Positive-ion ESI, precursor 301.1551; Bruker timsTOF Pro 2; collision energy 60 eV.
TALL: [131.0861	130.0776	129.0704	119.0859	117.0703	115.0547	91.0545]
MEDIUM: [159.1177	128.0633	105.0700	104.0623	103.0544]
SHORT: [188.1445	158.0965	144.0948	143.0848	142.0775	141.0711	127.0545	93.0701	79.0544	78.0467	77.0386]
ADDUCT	[M+H]+
FORMULA	C17H20N2O3
SMILES	CCc1ccc(C2CCN(Cc3nc(C(=O)O)co3)C2)cc1
NAME	2-{[3-(4-ethylphenyl)pyrrolidin-1-yl]methyl}-1,3-oxazole-4-carboxylic acid
